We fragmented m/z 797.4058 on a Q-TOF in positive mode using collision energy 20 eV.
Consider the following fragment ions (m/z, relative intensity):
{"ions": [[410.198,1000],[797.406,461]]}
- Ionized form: [2M+Na]+
- So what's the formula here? C20H26FN5O2
- Which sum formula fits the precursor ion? C40H52F2N10NaO4+
